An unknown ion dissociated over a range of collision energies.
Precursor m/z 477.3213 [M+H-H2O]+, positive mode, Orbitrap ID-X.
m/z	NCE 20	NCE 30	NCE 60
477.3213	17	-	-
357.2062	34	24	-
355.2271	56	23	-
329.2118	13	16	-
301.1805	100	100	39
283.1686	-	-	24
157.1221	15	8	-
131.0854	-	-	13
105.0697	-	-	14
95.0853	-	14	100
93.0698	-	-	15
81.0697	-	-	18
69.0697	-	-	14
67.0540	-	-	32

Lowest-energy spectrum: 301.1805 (C19H25O3+) on top. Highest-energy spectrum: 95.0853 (C7H11+) on top.
Fragments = 357.2062 C22H29O4+, 355.2271 C23H31O3+, 329.2118 C21H29O3+, 301.1805 C19H25O3+, 283.1686 C19H23O2+, 157.1221 C9H17O2+, 131.0854 C10H11+, 105.0697 C8H9+
Formula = C28H46O7
Class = Steroids and steroid derivatives / Bile acids, alcohols and derivatives
Smiles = CC(C)C(C)(O)CC(O)C(C)(O)C1CCC2(O)C3=CC(=O)C4CC(O)C(O)CC4(C)C3CCC12C
Name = Panuosterone
Reported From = Tapinella panuoides
